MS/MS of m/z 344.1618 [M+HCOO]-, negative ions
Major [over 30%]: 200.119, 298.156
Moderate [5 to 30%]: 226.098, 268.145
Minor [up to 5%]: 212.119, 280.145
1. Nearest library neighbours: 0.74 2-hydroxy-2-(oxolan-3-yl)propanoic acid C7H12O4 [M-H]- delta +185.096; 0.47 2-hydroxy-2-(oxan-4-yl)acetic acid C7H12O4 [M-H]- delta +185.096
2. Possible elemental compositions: C8H23FN7O2P (+0.4 ppm), C17H21N3O2 (+0.7 ppm), C12H24F3N3S (-2.4 ppm), C11H27Cl2N5 (-2.5 ppm); 11 CHNOPSFCl formulas within 5 ppm
3. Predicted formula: C17H21N3O2
4. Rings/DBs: 9
5. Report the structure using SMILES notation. Cc1cc(C)c(-c2cc(NC(=O)C3CCOC3)n[nH]2)cc1C
6. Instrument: Orbitrap ID-X, MSn scans merged into one pseudo-MS2
7. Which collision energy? merged NCE 15/20/40/60
